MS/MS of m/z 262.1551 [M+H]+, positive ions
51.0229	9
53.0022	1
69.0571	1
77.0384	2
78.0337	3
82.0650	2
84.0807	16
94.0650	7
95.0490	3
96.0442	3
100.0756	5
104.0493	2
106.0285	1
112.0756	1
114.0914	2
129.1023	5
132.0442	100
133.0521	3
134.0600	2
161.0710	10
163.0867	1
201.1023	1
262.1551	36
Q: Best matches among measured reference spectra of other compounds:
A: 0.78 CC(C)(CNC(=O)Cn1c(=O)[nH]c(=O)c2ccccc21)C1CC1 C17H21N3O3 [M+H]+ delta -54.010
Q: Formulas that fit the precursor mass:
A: C14H19N3O2 (+0.4 ppm), C7H19N9S (-2.3 ppm), C9H20ClN7 (+3.6 ppm), C11H20FN3O3 (-4.0 ppm)
Q: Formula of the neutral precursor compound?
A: C14H19N3O2
Q: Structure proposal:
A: CN1CCC(O)(CNCc2cc3cnccc3o2)C1
Q: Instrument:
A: Orbitrap ID-X, MSn scans merged into one pseudo-MS2
Q: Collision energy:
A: stepped or merged NCE 20/30/40/60
